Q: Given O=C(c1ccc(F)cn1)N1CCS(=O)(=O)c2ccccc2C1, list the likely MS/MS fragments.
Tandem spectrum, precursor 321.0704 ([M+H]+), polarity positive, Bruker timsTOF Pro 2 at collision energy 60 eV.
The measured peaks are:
96.025  100 "C5H3FN+"
123.036  22 "C6H4FN2+"
76.019  13
124.020  3 "C6H3FNO+"
75.011  2
Collision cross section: 165.4
